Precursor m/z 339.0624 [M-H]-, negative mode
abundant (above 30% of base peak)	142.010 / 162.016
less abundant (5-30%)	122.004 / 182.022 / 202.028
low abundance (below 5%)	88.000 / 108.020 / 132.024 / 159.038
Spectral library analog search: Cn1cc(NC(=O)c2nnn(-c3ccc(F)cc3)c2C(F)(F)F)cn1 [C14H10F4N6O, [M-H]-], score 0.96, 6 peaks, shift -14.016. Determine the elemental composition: C13H8F4N6O. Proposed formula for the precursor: C13H7F4N6O-. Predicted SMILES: c1n[nH]cc1NC(=O)c1nnn(-c2cccc(F)c2)c1C(F)(F)F. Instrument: Bruker timsTOF Pro 2. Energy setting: 40 eV. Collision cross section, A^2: 167.8.
